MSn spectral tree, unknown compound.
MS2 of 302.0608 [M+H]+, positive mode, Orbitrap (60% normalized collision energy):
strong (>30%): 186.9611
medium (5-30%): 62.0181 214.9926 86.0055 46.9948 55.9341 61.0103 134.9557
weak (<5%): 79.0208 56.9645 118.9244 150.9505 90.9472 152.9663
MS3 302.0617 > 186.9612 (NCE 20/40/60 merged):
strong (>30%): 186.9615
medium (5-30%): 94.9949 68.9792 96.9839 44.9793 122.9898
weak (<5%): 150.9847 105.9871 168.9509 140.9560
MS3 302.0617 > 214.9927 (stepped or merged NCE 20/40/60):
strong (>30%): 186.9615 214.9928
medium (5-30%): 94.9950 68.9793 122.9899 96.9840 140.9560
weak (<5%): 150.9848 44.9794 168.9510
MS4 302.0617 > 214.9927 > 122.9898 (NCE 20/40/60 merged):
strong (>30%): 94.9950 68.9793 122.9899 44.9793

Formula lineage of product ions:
C13H17ClNO3S+ -(C6H13NO)-> C7H4ClO2S+
C13H17ClNO3S+ -(C4H9NO)-> C9H8ClO2S+
1. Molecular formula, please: C13H16ClNO3S
2. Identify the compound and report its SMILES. c1(C(=S)N2CCOCC2)cc(Cl)c(O)c(OCC)c1
